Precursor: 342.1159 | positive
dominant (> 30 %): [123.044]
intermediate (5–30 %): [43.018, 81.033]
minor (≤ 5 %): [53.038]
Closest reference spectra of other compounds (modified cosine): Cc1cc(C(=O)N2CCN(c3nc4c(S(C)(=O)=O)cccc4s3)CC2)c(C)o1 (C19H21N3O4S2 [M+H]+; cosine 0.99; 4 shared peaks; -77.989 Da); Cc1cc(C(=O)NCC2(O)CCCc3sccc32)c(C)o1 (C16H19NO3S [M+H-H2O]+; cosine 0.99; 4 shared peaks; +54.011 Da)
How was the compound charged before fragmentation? [M+H]+
Anyone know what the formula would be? C19H19NO3S
Which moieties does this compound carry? amide; alcohol; benzene ring; furan; thiophene
Output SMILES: Cc1cc(C(=O)NCC(O)c2ccc(-c3ccsc3)cc2)c(C)o1
Instrument: Orbitrap ID-X
Energy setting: NCE 60%
